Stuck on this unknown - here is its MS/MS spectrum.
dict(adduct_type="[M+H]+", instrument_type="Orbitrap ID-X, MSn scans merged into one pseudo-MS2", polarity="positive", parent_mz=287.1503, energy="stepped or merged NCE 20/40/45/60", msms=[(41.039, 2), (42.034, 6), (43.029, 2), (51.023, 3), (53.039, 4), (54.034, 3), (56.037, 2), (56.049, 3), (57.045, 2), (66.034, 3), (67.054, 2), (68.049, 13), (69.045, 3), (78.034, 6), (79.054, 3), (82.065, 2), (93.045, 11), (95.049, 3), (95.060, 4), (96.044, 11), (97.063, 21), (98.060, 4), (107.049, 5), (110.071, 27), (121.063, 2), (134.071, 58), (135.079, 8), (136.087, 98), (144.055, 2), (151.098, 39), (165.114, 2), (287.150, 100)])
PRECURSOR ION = C15H19N4O2+
FORMULA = C15H18N4O2
SMILES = Cc1nc2n(n1)CC(NC(=O)COc1ccccc1)CC2
